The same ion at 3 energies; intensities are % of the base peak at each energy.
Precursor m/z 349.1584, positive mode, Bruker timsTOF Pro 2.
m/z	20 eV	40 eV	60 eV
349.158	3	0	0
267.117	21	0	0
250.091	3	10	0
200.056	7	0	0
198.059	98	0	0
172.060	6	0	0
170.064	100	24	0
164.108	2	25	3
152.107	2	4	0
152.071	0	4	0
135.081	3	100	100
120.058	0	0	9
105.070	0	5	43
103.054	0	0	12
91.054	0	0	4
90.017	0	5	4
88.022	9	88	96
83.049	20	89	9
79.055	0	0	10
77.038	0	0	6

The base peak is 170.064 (C8H12NOS+) when the collision energy is low and 135.081 (C9H11O+) when it is high.
{"adduct": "[M+H]+", "fragments": "267.117 C13H19N2O2S+; 250.091 C13H16NO2S+; 198.059 C9H12NO2S+; 170.064 C8H12NOS+; 164.108 C10H14NO+; 135.081 C9H11O+; 105.070 C8H9+; 103.054 C8H7+", "formula": "C18H24N2O3S", "smiles": "COc1ccc(CCNC(=O)C2CSCN2C(=O)C2CCC2)cc1"}
